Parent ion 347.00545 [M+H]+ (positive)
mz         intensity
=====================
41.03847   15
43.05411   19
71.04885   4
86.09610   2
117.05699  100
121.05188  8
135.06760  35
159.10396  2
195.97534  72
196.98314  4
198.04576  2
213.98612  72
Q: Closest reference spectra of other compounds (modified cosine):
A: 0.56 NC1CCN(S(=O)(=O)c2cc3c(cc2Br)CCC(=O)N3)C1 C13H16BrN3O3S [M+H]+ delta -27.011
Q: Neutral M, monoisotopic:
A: 345.9987
Q: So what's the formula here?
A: C12H15BrN2O3S
Q: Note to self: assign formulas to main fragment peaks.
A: 196.98314 C8H8BrN+; 195.97534 C8H7BrN+; 71.04885 C4H7O+; 43.05411 C3H7+; 41.03847 C3H5+
Q: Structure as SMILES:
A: CC(C)C(=O)N1CCc2cc(Br)c(S(N)(=O)=O)cc21
Q: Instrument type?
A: Orbitrap ID-X
Q: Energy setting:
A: NCE 60
